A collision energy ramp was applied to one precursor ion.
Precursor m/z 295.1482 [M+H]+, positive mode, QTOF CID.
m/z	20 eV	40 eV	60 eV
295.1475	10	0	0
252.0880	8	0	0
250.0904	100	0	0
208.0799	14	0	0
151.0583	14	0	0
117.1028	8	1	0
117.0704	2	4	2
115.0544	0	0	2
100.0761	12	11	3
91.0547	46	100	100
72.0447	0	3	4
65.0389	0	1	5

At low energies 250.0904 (C13H16NO2S+) dominates the spectrum; 91.0547 (C7H7+) does so at high energies.
FRAGMENTS: 250.0904 C13H16NO2S+, 208.0799 C11H14NOS+, 151.0583 C9H11S+, 100.0761 C5H10NO+, 91.0547 C7H7+
FORMULA: C15H22N2O2S
SMILES: CC(SCc1ccccc1)C(=O)NCCC(=O)N(C)C
